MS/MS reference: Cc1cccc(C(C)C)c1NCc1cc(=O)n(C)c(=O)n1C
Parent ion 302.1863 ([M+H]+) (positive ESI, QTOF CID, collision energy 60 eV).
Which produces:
84.045	15
91.055	19	C7H7+
106.066	24	C7H8N+
107.074	15	C7H9N+
115.055	17	C9H7+
118.066	15	C8H8N+
119.074	63	C8H9N+
125.072	47	C6H9N2O+
130.067	11	C9H8N+
131.074	24	C9H9N+
132.082	59	C9H10N+
134.098	100	C9H12N+
141.067	26	C6H9N2O2+
146.098	69	C10H12N+
147.105	57	C10H13N+
